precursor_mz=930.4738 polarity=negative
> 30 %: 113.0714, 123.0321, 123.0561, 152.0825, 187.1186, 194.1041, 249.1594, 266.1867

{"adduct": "[M+Cl]-", "formula": "C47H65N11O7", "name": "PMX-53", "smiles": "C1CCNC(=O)C(CCCN=C(N)N)NC(=O)C(Cc2c[nH]c3ccccc23)NC(=O)C(CC2CCCCC2)NC(=O)C2CCCN2C(=O)C1NC(=O)C(Cc1ccccc1)NC(C)=O", "instrument": "Orbitrap ID-X", "collision_energy": "NCE 60%"}
